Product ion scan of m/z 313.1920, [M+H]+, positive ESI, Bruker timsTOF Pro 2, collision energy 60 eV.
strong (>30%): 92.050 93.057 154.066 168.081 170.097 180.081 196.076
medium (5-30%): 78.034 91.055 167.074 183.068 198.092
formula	C19H24N2O2
smiles	CC1(C)CC(NCc2cccc(OCc3ccccn3)c2)CO1
